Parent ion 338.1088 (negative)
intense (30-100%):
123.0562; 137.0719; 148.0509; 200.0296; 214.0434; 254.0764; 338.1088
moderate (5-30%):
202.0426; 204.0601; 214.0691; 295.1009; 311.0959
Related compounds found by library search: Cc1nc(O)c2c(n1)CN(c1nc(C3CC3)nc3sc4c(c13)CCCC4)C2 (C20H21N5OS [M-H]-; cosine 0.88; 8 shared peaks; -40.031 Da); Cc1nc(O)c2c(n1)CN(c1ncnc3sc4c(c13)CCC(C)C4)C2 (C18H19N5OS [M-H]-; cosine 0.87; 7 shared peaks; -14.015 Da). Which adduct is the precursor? [M-H]-. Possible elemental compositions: C17H17N5OS (+2.1 ppm), C9H21N7O3S2 (+4.0 ppm), C13H23Cl2F4N (+5.0 ppm), C10H20F3NO8 (+5.8 ppm), C11H17ClF3N7 (-7.5 ppm); 63 CHNOPSFCl formulas within 10 ppm. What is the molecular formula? C17H17N5OS. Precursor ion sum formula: C17H16N5OS-. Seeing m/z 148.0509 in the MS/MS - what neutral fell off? C10H10N2S. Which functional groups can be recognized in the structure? thiophene, pyrimidine. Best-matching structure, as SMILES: Cc1nc(O)c2c(n1)CN(c1ncnc3sc4c(c13)CCCC4)C2. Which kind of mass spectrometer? Bruker timsTOF Pro 2. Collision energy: 40 eV. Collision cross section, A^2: 186.4.
